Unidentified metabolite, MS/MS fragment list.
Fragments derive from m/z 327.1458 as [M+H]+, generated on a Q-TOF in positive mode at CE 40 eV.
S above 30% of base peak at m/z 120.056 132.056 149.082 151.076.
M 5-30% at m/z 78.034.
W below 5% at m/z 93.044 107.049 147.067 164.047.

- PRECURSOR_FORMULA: C17H19N4O3+
- Assign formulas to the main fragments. 151.076 C9H11O2+; 149.082 C7H9N4+; 132.056 C7H6N3+; 120.056 C6H6N3+
- Fragment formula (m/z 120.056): C6H6N3+
- List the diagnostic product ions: 107.049 = hydroxybenzyl
- Which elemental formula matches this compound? C17H18N4O3
- Groups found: amide, methoxy, benzene ring, pyridine
- Structure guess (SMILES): COc1ccc(CC(=O)NCc2nnc3ccccn23)cc1OC
- Best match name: 2-(3,4-dimethoxyphenyl)-N-({[1,2,4]triazolo[4,3-a]pyridin-3-yl}methyl)acetamide
